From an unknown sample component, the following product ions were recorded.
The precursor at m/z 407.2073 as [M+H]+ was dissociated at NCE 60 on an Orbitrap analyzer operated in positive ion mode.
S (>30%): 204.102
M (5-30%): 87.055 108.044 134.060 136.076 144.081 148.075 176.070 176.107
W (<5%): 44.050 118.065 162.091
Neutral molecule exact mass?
406.2005
Assign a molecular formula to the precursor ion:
C23H27N4O3+
Peak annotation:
204.102 C12H14NO2+; 176.070 C10H10NO2+; 148.075 C9H10NO+
Can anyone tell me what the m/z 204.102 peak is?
C12H14NO2+
Identify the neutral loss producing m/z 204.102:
C11H13N3O
Based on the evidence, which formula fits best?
C23H26N4O3
How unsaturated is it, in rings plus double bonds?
13
Which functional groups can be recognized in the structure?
lactam; urea; benzene ring; indole
Putative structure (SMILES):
CCOc1ccc(N2CC(NC(=O)NCCn3ccc4ccccc43)CC2=O)cc1
